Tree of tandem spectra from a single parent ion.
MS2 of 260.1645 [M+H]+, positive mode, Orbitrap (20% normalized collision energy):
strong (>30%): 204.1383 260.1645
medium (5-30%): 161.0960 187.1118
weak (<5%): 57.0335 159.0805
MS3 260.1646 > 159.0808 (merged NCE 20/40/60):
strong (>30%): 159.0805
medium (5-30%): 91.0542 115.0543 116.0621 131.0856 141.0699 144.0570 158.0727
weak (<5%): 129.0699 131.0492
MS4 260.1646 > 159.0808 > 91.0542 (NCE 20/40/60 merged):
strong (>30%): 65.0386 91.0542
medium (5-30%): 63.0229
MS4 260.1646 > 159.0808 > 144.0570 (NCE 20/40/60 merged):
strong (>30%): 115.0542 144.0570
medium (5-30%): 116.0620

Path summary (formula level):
C16H22NO2+ -(C5H11NO)-> C11H11O+ -(C4H4O)-> C7H7+
C16H22NO2+ -(C5H11NO)-> C11H11O+ -(CH3)-> C10H8O+
formula	C16H21NO2
class	Benzenoids > Indanes
smiles	CCC(=O)NCCC1CCc2ccc3c(c21)CCO3
name	Ramelteon
